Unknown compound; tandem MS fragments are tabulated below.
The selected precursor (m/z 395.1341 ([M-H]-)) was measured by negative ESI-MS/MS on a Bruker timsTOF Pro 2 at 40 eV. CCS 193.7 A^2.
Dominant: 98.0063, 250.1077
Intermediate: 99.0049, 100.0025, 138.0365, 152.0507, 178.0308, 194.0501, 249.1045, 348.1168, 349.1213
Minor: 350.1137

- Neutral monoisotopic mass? 396.1409
- Major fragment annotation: 350.1137 C17H15F3N3O2-; 348.1168 C17H16F2N3O3-; 138.0365 C7H5FNO-
- m/z 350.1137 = C17H15F3N3O2-
- What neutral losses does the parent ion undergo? CH3NO (formamide (or NH3 + CO)) to 350.1137
- Neutral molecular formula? C18H19F3N4O3
- Calc. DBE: 10
- Groups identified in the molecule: amide; methoxy; urea; benzene ring; pyridine; trifluoromethyl
- SMILES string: COc1cc(C(F)(F)F)ncc1NC(=O)NCCC(=O)NCc1ccccc1
